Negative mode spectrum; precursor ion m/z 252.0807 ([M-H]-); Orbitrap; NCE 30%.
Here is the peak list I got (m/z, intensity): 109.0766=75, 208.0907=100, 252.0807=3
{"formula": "C11H15N3O2S", "precursor_ion": "C11H14N3O2S-", "fragments": "208.0907 C10H14N3S-", "smiles": "O=C(O)C1CCCN(c2nc(C3CC3)ns2)C1"}
